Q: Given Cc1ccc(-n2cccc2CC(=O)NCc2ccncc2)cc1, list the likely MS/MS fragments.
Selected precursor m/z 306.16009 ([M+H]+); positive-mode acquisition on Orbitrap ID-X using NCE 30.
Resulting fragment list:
{170.09641, 100} {135.05512, 40} {306.16010, 37} {109.07588, 24} {198.09132, 10} {172.11208, 8} {149.07083, 6} {213.10216, 4}
